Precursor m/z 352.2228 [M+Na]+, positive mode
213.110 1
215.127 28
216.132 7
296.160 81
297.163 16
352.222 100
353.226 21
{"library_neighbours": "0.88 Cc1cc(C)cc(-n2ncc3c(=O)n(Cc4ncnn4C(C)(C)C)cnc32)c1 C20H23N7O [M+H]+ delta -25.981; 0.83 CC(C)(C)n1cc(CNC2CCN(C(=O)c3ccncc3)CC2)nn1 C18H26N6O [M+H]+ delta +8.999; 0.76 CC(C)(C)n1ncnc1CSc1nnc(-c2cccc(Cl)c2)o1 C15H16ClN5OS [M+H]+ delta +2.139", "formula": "C17H27N7", "fragments": "296.160 C13H19N7Na+, 215.127 C10H16N4Na+", "smiles": "CN(C)c1ccc(C2CCCN2Cc2ncnn2C(C)(C)C)nn1", "name": "6-{1-[(1-tert-butyl-1H-1,2,4-triazol-5-yl)methyl]pyrrolidin-2-yl}-N,N-dimethylpyridazin-3-amine", "instrument": "Bruker timsTOF Pro 2", "collision_energy": "20/40/60 eV combined", "ccs": "189.2"}
